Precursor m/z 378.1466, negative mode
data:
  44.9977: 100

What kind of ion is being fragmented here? [M+HCOO]-. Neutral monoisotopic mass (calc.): 333.1489. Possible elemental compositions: C17H20FN3O3 (-1.4 ppm), C8H22F2N7O3P (-1.8 ppm), C10H20FN9OS (-3.5 ppm); 25 CHNOPSFCl formulas within 5 ppm. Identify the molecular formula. C17H20FN3O3. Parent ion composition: C18H21FN3O5-. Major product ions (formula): 44.9977 CHO2-. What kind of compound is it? Organoheterocyclic compounds > Quinolines and derivatives > Quinoline carboxylic acids. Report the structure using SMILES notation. CCn1cc(C(=O)O)c(=O)c2cc(F)c(N3CCN(C)CC3)cc21. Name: Pefloxacin. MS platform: Orbitrap ID-X. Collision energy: NCE 20.
